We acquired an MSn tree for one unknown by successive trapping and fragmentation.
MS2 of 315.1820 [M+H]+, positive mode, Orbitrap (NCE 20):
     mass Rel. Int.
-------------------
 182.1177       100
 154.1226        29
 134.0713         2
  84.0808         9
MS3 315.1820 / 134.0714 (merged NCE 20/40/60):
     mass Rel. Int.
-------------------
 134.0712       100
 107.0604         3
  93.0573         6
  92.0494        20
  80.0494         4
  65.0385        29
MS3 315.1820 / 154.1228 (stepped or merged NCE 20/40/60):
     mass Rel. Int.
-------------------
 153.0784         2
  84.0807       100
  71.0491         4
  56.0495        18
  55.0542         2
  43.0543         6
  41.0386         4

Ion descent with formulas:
C17H23N4O2+, minus C10H15NO2 gives C7H8N3+
C17H23N4O2+, minus C8H7N3O gives C9H16NO+
Question: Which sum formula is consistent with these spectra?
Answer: C17H22N4O2
Question: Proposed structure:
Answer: N1(C(=O)CCC)CCCCC1C(=O)Nc1nc2ccccc2[nH]1
